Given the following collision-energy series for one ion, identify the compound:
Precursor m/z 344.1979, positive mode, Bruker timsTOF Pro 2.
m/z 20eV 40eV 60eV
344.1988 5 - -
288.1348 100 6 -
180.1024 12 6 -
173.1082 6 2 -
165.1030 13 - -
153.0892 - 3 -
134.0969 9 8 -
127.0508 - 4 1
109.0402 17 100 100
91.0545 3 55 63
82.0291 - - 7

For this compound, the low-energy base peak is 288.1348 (C15H18N3O3+) and the high-energy base peak is 109.0402 (C5H5N2O+).
{"adduct": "[M+H]+", "fragments": "288.1348 C15H18N3O3+; 180.1024 C10H14NO2+; 165.1030 C9H13N2O+; 109.0402 C5H5N2O+; 91.0545 C7H7+", "formula": "C19H25N3O3", "smiles": "Cc1c(C(=O)N(Cc2ccccc2)C(C)C(=O)O)cnn1C(C)(C)C"}
